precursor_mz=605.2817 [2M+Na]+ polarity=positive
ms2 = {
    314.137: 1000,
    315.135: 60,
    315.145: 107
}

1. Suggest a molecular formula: C16H21NO4
2. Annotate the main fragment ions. 314.137 C16H21NNaO4+
3. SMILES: Cc1ccccc1OCCCC(=O)N1CCC(C(=O)O)C1
4. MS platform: Bruker timsTOF Pro 2
5. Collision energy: stepped 20/40/60 eV
6. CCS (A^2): 224.1
